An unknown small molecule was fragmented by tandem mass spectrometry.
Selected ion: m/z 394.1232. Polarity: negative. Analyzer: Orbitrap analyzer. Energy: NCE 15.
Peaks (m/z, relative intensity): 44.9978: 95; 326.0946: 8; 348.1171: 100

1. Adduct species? [M+HCOO]-
2. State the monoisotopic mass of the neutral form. 349.1249
3. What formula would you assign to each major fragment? 348.1171 C20H18N3OS-
4. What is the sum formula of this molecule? C20H19N3OS
5. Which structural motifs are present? amide, benzene ring, indole, thiophene
6. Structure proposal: c1cscc1C(CC(=O)Nc1ccc2c(ccn2C)c1)n1cccc1
